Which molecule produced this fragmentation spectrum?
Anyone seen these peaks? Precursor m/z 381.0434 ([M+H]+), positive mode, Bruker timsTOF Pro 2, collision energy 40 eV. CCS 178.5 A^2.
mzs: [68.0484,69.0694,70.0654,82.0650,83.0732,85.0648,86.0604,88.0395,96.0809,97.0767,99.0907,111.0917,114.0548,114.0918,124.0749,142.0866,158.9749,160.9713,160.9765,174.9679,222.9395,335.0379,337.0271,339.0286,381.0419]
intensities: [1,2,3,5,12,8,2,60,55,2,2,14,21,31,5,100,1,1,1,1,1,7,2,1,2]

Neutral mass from [M+H]+: 381.0434 - 1.0073 = 380.0361 Da.
198 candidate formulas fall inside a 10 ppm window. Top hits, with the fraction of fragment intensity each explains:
C13H12N6O4S2 -0.1 ppm, 100%
C13H18ClN2O5PS -0.4 ppm, 100%
C14H18Cl2N2O4S -0.8 ppm, 100%
C12H14ClFN4O5S +1.0 ppm, 100%
C11H12ClF2N6O3P -1.0 ppm, 100%
Same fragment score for C14H18Cl2N2O4S and C13H12N6O4S2; reported formula C14H18Cl2N2O4S (error -0.8 ppm, RDBE 6).
Which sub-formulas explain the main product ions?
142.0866 C7H12NO2+, loss of C7H7Cl2NO2S
114.0918 C6H12NO+, loss of C8H7Cl2NO3S
114.0548 C5H8NO2+, loss of C9H11Cl2NO2S
111.0917 C6H11N2+, loss of C8H8Cl2O4S
96.0809 C6H10N+, loss of C8H9Cl2NO4S
88.0395 C3H6NO2+, loss of C11H13Cl2NO2S
83.0732 C5H9N+, loss of C9H10Cl2NO4S
The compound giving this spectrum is 2-[4-(2,6-dichloro-3-methylbenzenesulfonamido)piperidin-1-yl]acetic acid, C14H18Cl2N2O4S, SMILES Cc1ccc(Cl)c(S(=O)(=O)NC2CCN(CC(=O)O)CC2)c1Cl.
Be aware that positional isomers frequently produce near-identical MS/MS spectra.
